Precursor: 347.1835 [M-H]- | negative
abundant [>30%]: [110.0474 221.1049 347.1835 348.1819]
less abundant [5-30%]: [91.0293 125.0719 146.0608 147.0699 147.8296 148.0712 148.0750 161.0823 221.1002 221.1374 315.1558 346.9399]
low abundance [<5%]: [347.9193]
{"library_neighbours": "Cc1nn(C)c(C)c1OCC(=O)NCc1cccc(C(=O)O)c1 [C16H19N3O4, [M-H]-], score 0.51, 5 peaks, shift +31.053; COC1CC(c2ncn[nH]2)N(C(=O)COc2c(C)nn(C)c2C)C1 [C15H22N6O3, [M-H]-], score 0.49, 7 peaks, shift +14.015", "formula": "C16H24N6O3", "fragments": "315.1558 C15H19N6O2-; 221.1049 C10H13N4O2-; 91.0293 C5H3N2-", "smiles": "Cc1n[nH]c(C2CC(OC)CN2C(=O)COc2c(C)nn(C)c2C)n1", "instrument": "Bruker timsTOF Pro 2", "collision_energy": "stepped 20/40/60 eV", "ccs": "201.7"}
